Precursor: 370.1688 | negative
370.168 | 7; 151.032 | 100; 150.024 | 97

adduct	[M-H]-
neutral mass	371.1758
formula	C19H22FN5O2
groups	lactam, benzene ring, pyrazole, aryl fluoride
smiles	Cc1nn(C)c(C)c1C1C(CNc2nc3cc(F)ccc3o2)CC(=O)N1C
instrument	Bruker timsTOF Pro 2
collision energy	40 eV
ccs	195.2
